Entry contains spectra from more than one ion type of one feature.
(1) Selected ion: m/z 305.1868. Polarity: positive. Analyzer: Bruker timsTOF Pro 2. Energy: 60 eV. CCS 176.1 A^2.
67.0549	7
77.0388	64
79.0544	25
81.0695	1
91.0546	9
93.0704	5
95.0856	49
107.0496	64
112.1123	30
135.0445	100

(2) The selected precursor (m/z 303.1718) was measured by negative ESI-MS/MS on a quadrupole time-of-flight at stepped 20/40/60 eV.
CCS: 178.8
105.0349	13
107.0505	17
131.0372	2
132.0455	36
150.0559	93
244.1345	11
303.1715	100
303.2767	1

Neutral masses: 304.1795 from 305.1868 as [M+H]+, 304.1791 from 303.1718 as [M-H]-.
Q: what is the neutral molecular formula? C17H24N2O3. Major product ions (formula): from the [M+H]+ precursor, 135.0445 C8H7O2+, 112.1123 C7H14N+, 107.0496 C7H7O+, 95.0856 C7H11+, 77.0388 C6H5+. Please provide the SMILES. C1CCCCC1C(CC(N)=O)NC(=O)c1cc(C)ccc1O.
